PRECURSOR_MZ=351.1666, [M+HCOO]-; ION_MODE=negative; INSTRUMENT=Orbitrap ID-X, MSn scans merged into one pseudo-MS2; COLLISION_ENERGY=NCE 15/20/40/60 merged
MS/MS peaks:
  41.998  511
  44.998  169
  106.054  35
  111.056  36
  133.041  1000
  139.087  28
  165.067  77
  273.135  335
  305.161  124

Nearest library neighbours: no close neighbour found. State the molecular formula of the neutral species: C15H22N4O3. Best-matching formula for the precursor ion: C16H23N4O5-. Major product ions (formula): 305.161 C15H21N4O3-; 273.135 C14H17N4O2-; 165.067 C8H9N2O2-; 133.041 C7H5N2O-; 111.056 C5H7N2O-; 106.054 C6H6N2-; 44.998 CHO2-; 41.998 CNO-. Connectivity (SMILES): CNC1(CNC(=O)Nc2cccc(NC(=O)OC)c2)CCC1.
